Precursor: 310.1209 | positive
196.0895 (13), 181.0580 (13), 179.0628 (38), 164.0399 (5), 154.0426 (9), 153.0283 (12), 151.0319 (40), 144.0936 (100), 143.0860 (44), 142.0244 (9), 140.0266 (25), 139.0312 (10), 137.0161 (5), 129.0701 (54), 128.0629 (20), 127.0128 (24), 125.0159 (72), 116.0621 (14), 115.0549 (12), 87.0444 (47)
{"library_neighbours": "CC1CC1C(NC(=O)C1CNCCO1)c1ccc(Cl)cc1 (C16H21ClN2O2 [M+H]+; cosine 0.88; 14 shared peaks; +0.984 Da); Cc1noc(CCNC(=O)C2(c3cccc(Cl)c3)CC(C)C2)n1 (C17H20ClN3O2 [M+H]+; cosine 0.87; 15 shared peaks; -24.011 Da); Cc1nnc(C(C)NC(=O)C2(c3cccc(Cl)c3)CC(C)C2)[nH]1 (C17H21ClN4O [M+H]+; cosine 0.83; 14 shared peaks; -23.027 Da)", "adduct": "[M+H]+", "candidate_formulas": "C16H20ClNO3 (+1.5 ppm), C15H20NO4P (+2.0 ppm), C14H16F5NO (-5.1 ppm), C11H20FN3O4S (-7.2 ppm); 40 CHNOPSFCl formulas within 10 ppm", "formula": "C16H20ClNO3", "fragments": "144.0936 C11H12+; 143.0860 C11H11+; 129.0701 C10H9+; 125.0159 C7H6Cl+; 87.0444 C4H7O2+", "smiles": "c1cc(C(NC(=O)C2COCCO2)C2CC2C)ccc1Cl", "instrument": "Bruker timsTOF Pro 2", "collision_energy": "40 eV", "ccs": "173.0"}
